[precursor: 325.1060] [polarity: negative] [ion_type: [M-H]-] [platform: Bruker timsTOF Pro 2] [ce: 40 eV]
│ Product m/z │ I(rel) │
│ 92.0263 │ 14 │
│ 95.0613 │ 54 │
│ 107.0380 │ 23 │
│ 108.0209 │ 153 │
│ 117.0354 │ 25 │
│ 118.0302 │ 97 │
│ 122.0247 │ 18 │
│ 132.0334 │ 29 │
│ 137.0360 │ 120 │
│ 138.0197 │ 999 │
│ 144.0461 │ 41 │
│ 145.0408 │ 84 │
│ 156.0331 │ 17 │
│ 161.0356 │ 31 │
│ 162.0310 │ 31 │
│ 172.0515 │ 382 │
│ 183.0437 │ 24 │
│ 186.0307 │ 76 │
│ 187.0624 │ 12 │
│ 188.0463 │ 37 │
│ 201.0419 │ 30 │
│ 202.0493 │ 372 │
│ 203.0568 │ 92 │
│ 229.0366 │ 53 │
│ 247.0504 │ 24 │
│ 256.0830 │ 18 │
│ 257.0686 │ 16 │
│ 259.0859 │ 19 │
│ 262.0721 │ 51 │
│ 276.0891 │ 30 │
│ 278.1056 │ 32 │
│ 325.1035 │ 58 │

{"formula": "C15H14N6O3", "rdbe": "12", "smiles": "c1(NC(=O)c2cnn(C)c2C)ccnn1-c1ccc([N+](=O)[O-])cc1"}
